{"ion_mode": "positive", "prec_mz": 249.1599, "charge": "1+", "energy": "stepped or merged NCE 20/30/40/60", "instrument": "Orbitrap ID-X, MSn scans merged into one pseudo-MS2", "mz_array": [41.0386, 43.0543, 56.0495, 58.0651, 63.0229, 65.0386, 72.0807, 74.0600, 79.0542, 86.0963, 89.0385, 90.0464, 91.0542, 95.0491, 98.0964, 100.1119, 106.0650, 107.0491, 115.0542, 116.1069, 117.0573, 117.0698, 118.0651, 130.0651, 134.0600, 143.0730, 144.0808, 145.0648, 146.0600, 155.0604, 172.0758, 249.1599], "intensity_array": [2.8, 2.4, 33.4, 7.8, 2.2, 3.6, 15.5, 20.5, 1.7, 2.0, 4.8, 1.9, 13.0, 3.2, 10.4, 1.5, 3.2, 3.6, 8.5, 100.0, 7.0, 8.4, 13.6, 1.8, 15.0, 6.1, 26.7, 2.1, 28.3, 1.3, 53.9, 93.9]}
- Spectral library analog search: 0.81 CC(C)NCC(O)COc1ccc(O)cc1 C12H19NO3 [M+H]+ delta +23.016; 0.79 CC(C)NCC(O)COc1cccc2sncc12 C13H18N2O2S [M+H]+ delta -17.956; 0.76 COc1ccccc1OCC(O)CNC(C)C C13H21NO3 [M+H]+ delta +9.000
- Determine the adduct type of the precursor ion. [M+H]+
- Formula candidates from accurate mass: C14H20N2O2 (+0.6 ppm), C7H20N8S (-2.2 ppm), C11H21FN2O3 (-4.0 ppm), C9H21ClN6 (+4.0 ppm)
- What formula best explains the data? C14H20N2O2
- Key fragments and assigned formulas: 172.0758 C11H10NO+; 146.0600 C9H8NO+; 144.0808 C10H10N+; 134.0600 C8H8NO+; 116.1069 C6H14NO+; 74.0600 C3H8NO+; 72.0807 C4H10N+; 56.0495 C3H6N+
- What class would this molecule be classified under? Indoles
- Present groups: alcohol; secondary amine; benzene ring; indole
- Can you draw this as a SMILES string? CC(C)NCC(O)COc1cccc2[nH]ccc12
- Title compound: pindolol
